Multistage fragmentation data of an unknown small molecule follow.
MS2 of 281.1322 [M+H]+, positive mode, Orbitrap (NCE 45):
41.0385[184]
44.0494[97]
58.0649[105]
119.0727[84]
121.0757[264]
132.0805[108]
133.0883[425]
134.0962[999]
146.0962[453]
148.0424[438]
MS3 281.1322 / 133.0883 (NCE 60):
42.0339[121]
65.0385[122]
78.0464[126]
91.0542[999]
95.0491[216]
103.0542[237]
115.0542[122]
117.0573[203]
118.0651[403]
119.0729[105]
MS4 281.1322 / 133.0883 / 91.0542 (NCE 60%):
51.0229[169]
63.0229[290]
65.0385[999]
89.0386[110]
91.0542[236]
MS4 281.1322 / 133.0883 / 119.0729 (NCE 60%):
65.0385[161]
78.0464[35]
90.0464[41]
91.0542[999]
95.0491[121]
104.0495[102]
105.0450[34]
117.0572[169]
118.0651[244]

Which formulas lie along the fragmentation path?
C14H21N2O2S+, minus C5H10NO2S gives C9H11N+, minus C2H4N gives C7H7+
C14H21N2O2S+, minus C5H10NO2S gives C9H11N+, minus CH2 gives C8H9N+
formula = C14H20N2O2S
smiles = CN1CCN(S(=O)(=O)C2CC2)C(c2ccccc2)C1
